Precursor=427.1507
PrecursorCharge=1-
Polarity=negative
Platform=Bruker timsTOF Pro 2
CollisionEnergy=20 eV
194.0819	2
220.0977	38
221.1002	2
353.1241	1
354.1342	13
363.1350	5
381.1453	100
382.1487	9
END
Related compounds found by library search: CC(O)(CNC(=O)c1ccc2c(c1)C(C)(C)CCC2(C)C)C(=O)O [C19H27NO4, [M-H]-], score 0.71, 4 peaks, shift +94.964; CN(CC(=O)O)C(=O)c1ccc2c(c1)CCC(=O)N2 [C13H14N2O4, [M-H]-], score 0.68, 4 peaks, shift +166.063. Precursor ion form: [M+HCOO]-. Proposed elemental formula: C21H22N2O5. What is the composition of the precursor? C22H23N2O7-. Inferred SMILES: COc1ccc(-c2cnc(COc3cccc(C(=O)NCC(C)O)c3)o2)cc1. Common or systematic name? N-(2-hydroxypropyl)-3-{[5-(4-methoxyphenyl)-1,3-oxazol-2-yl]methoxy}benzamide.
